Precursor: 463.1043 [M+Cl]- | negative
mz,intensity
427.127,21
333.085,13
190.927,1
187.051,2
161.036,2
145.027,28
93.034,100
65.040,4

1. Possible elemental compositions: C23H19F3N2O3 (+0.3 ppm), C15H30Cl2N6S2 (-0.3 ppm), C19H29N2O3PS2 (-1.9 ppm), C26H18F2N2O2 (+3.0 ppm), C10H24ClF3N8O3S (+3.8 ppm); 115 CHNOPSFCl formulas within 5 ppm
2. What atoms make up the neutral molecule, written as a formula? C23H19F3N2O3
3. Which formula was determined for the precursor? C23H19ClF3N2O3-
4. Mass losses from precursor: ClH (hydrogen chloride) to 427.127
5. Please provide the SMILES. FC(F)(F)c1ccccc1C(=O)Nc1ccccc1C(=O)NCCOc1ccccc1
6. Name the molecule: N-(2-phenoxyethyl)-2-{[2-(trifluoromethyl)benzoyl]amino}benzamide
7. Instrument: Orbitrap ID-X, MSn scans merged into one pseudo-MS2
8. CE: merged NCE 15/20/40/60
